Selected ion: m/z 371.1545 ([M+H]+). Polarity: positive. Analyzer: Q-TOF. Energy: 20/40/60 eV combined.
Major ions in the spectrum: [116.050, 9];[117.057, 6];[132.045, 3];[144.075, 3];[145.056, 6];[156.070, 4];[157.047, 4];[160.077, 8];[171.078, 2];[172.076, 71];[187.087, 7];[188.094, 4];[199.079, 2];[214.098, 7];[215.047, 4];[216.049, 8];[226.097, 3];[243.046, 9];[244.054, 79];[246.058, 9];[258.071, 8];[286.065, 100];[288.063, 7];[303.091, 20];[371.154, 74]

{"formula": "C19H22N4O2S", "smiles": "COc1ccc2c(C)cc3nnc(SCC(=O)NC(C)C4CC4)n3c2c1"}
